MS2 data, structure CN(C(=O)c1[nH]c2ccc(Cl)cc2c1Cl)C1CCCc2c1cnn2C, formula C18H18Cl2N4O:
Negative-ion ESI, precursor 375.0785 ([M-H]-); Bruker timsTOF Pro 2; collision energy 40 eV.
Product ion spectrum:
**Large, above 30% of base peak** 183.9727
**Medium, 5-30%** 182.9652	240.9939	375.0775
**Small, below 5%** 147.9963	149.0036	196.9803	204.0101
